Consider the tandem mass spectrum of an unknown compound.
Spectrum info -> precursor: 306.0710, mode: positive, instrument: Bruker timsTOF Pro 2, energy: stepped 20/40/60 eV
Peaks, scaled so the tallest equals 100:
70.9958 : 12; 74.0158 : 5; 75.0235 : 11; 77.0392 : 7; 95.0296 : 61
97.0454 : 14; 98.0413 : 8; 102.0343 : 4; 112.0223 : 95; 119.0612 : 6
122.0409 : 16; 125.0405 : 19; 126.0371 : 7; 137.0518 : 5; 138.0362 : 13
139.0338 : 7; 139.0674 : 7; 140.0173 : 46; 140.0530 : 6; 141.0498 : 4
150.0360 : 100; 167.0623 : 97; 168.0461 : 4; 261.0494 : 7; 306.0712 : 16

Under [M+H]+, neutral M equals 306.0710 - 1.0073 = 305.0637 Da.
Elemental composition C14H12FN3O2S (+1.0 ppm, RDBE 10), picked from 57 formulas within 10 ppm.
Fragments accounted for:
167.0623 C8H8FN2O+, loss of C6H5NOS
125.0405 C7H6FO+, loss of C7H7N3OS
97.0454 C6H6F+, loss of C8H7N3O2S
95.0296 C6H4F+, loss of C8H9N3O2S
Assign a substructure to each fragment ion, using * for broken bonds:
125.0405 *COc1cccc(F)c1
97.0454 *c1cccc(F)c1
95.0296 *c1cccc(F)c1
It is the C14H12FN3O2S compound drawn as Cc1nc(Cc2nc(COc3cccc(F)c3)no2)cs1.
